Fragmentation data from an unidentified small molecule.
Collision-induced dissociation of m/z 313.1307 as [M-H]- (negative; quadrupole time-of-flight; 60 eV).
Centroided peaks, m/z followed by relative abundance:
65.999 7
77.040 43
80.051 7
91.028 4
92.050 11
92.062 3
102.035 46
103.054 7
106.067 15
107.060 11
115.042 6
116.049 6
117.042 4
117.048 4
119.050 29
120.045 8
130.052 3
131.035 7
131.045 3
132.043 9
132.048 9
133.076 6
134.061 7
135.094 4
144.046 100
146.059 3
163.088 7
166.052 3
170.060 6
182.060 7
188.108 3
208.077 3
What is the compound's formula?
C16H18N4O3
Structural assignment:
O=C(O)c1ccc(C(=O)N2CCCC(Cn3ccnn3)C2)cc1
